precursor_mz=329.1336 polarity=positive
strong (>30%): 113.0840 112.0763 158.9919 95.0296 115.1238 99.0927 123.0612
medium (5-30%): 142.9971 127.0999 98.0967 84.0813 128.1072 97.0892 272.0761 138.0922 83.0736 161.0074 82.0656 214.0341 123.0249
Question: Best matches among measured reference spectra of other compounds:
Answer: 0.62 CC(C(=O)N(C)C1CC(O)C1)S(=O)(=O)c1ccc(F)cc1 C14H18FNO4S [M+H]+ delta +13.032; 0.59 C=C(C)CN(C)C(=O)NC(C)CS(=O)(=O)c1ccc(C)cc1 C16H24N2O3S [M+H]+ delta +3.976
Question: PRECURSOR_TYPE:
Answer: [M+H]+
Question: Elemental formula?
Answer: C15H21FN2O3S
Question: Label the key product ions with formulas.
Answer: 158.9919 C6H4FO2S+, 113.0840 C6H11NO+, 112.0763 C6H10NO+
Question: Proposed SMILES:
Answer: C(C)(C(=O)N1CC(C)NC(C)C1)S(=O)(=O)c1ccc(F)cc1
Question: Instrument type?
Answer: Bruker timsTOF Pro 2
Question: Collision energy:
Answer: 40 eV
Question: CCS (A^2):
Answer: 169.9
